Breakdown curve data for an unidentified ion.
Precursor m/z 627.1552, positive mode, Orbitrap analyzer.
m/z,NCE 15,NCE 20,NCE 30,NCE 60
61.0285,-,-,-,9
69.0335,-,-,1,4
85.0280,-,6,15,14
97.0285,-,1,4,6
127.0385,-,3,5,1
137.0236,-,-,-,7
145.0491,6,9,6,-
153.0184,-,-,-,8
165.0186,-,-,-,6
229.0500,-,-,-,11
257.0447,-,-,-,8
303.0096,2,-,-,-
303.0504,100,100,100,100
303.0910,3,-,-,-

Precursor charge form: [M+H]+. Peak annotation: 303.0504 C15H11O7+; 85.0280 C4H5O2+. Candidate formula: C27H30O17. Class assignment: Phenylpropanoids and polyketides > Flavonoids > Flavonoid glycosides. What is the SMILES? C1(OC2OC(CO)C(O)C(O)C2O)C(CO)OC(Oc2c(-c3ccc(O)c(O)c3)oc3cc(O)cc(O)c3c2=O)C(O)C1O. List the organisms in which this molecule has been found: Prunus persica, Prunus dulcis and 1 more.
